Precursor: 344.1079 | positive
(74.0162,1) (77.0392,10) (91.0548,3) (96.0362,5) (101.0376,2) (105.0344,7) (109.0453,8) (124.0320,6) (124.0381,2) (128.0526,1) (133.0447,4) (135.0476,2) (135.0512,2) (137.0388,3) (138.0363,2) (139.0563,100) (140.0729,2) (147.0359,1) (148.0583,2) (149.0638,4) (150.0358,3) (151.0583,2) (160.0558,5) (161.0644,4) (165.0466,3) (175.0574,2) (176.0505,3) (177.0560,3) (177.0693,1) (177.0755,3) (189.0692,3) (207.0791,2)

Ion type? [M+H]+
What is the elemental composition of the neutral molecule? C14H18FN3O4S
Formula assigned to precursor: C14H19FN3O4S+
Functional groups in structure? sulfone; alcohol; methoxy; benzene ring; aryl fluoride
Assigned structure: c1(F)cc(CS(=O)(=O)c2nnc(CO)n2CCC)ccc1OC
Library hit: {5-[(3-fluoro-4-methoxyphenyl)methanesulfonyl]-4-propyl-4H-1,2,4-triazol-3-yl}methanol
Instrument: Bruker timsTOF Pro 2
Which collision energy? 60 eV
CCS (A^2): 173.4
